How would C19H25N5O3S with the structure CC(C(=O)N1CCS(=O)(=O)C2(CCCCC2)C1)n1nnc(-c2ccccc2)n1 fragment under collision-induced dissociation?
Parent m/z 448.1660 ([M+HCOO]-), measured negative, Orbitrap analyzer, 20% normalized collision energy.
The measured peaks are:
44.9977[100] | 111.0559[4] | 179.1185[7] | 242.1041[37] | 310.1667[32] | 402.1610[8]
